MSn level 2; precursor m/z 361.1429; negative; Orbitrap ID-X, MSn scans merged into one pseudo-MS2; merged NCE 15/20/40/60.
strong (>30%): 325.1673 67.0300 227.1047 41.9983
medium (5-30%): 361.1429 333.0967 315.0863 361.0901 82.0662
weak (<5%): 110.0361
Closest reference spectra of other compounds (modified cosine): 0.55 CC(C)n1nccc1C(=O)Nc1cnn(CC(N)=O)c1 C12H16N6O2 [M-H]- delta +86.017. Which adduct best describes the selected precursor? [M+Cl]-. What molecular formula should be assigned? C18H22N4O2. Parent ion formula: C18H22ClN4O2-. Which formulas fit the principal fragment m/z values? 325.1673 C18H21N4O2-, 110.0361 C4H4N3O-, 82.0662 C5H8N-, 67.0300 C3H3N2-, 41.9983 CNO-. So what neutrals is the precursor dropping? ClH (hydrogen chloride) to 325.1673. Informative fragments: 41.9983 = cyanate. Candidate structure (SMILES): C1CC(=O)NC(c2ccccc2)C1NC(=O)c1ccnn1C(C)C.
